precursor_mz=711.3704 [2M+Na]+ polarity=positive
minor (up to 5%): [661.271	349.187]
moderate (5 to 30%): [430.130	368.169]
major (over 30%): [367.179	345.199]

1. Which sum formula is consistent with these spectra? C20H25FN2O2
2. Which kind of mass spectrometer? Bruker timsTOF Pro 2
3. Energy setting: stepped 20/40/60 eV
4. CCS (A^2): 244.4
